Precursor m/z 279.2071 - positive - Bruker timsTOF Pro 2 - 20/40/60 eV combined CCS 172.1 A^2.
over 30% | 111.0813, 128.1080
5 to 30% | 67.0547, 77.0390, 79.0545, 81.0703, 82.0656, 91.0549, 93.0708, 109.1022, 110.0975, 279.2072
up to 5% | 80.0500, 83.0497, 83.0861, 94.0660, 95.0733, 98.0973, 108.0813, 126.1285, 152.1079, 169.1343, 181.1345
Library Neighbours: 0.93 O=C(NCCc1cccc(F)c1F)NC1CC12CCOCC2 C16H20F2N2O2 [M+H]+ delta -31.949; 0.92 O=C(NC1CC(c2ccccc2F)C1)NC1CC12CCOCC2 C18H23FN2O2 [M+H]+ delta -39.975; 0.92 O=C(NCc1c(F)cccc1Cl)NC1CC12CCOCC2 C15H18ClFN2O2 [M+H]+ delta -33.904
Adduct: [M+H]+
Formula: C16H26N2O2
Smiles: O=C(NC1CCC2(CC1)CC2)NC1CC12CCOCC2
Name: 3-{6-oxaspiro[2.5]octan-1-yl}-1-{spiro[2.5]octan-6-yl}urea
